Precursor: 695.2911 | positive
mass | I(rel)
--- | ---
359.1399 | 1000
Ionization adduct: [2M+Na]+
Enter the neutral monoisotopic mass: 336.1508
What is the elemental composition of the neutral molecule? C17H24N2O3S
Precursor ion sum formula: C34H48N4NaO6S2+
Which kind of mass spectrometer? Bruker timsTOF Pro 2
Collision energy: 60 eV
CCS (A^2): 253.4
